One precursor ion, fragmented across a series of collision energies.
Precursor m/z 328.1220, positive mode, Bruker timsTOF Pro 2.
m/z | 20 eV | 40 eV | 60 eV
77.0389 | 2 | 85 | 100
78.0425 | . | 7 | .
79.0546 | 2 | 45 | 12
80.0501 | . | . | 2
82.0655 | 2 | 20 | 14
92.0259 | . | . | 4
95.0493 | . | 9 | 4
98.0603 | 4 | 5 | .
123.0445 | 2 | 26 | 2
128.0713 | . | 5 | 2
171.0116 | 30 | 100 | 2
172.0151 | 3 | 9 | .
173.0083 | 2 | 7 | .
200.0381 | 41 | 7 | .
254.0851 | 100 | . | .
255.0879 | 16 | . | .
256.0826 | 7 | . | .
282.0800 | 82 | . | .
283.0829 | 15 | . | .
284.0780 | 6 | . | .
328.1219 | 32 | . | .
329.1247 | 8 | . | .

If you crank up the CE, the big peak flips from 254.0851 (C12H16NO3S+) to 77.0389 (C6H5+).
Q: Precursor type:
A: [M+H]+
Q: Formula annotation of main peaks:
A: 282.0800 C13H16NO4S+; 254.0851 C12H16NO3S+; 200.0381 C8H10NO3S+; 171.0116 C7H7O3S+; 123.0445 C7H7O2+; 82.0655 C5H8N+; 79.0546 C6H7+; 77.0389 C6H5+
Q: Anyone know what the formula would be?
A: C15H21NO5S
Q: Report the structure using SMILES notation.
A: COc1ccccc1S(=O)(=O)N1CCC(C(=O)OCC)CC1
Q: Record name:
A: ethyl 1-(2-methoxybenzenesulfonyl)piperidine-4-carboxylate
